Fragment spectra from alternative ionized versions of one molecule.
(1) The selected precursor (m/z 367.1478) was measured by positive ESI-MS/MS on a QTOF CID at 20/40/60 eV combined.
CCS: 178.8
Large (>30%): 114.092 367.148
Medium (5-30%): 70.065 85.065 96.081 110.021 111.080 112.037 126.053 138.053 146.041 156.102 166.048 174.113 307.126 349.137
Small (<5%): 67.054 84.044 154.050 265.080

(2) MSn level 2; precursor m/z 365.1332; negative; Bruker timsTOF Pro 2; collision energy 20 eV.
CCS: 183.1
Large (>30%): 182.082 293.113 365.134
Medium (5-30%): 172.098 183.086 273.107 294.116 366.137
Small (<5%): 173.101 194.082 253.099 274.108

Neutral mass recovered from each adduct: 366.1405 from 367.1478 as [M+H]+; 366.1405 from 365.1332 as [M-H]-.
{"formula": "C15H21F3N2O5", "fragments": "from the [M-H]- precursor, 293.113 C12H16F3N2O3-; 182.082 C9H12NO3-; 172.098 C8H14NO3-", "smiles": "O=C(O)CCN(CC1CCCO1)C(=O)C1CC(=O)N(CC(F)(F)F)C1", "name": "3-{1-[5-oxo-1-(2,2,2-trifluoroethyl)pyrrolidin-3-yl]-N-[(oxolan-2-yl)methyl]formamido}propanoic acid"}
